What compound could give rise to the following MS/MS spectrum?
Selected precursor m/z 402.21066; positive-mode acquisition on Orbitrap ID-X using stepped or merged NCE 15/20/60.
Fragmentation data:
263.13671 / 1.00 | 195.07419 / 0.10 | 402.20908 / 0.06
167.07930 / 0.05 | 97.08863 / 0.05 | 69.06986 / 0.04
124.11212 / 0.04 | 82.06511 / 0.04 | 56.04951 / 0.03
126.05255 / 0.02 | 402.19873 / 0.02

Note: [M+H]+ assumed; M = 402.21066 - 1.0073 = 401.2034 Da.
Taking C18H26F3N5O2 from the 37 candidates at 5 ppm (-1.2 ppm error, RDBE 7).
Assigned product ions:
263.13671 C12H18F3N2O+, loss of C6H9N3O
195.07419 C7H10F3N2O+, loss of C11H17N3O
167.07930 C6H10F3N2+, loss of C12H17N3O2
124.11212 C8H14N+, loss of C10H13F3N4O2
97.08863 C6H11N+, loss of C12H16F3N4O2
82.06511 C5H8N+, loss of C13H19F3N4O2
69.06986 C5H9+, loss of C13H18F3N5O2
Best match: COc1nccnc1N(C)CC1CCN(C2CCN(CC(F)(F)F)C2=O)CC1 [C18H26F3N5O2]
